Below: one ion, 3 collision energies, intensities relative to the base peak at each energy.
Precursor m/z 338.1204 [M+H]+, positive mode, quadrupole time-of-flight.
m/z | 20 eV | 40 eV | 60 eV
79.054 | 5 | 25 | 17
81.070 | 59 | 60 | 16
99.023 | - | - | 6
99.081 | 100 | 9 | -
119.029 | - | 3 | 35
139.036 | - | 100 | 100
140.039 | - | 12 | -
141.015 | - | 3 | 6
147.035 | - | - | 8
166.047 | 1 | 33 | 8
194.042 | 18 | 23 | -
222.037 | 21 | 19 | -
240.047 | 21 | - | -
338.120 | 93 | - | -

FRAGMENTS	240.047 C11H8F2NO3+, 222.037 C11H6F2NO2+, 194.042 C10H6F2NO+, 166.047 C9H6F2N+, 99.081 C6H11O+, 81.070 C6H9+, 79.054 C6H7+
FORMULA	C17H17F2NO4
SMILES	O=C(Cc1coc(-c2ccc(F)c(F)c2)n1)OCC1CCCCO1
NAME	(oxan-2-yl)methyl 2-[2-(3,4-difluorophenyl)-1,3-oxazol-4-yl]acetate
